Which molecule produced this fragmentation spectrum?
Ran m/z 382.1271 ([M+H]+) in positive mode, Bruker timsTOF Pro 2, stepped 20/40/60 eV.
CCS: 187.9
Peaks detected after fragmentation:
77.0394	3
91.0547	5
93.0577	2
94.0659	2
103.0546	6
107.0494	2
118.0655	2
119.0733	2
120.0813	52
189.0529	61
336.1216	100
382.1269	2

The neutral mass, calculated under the [M+H]+ assumption, is 382.1271 - 1.0073 = 381.1198 Da.
125 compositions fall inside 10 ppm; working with C19H18F3NO4 (+2.7 ppm; RDBE 10).
Consistent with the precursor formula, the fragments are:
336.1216 C18H17F3NO2+, loss of formic acid (or H2O + CO) (CH2O2)
189.0529 C9H8F3O+, loss of C10H11NO3
120.0813 C8H10N+, loss of C11H9F3O4
103.0546 C8H7+, loss of C11H12F3NO4
91.0547 C7H7+, loss of C12H12F3NO4; benzyl/tropylium
Each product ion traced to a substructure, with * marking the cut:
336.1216 *C(C)c1cccc(NC(=O)Cc2cccc(OCC(F)(F)F)c2)c1
189.0529 *Cc1cccc(OCC(F)(F)F)c1
120.0813 *Nc1cccc(C(*)C)c1
103.0546 *c1cccc(C(*)C)c1
With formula C19H18F3NO4, the structure that explains the spectrum is C(C)(C(=O)O)c1cccc(NC(=O)Cc2cccc(OCC(F)(F)F)c2)c1.
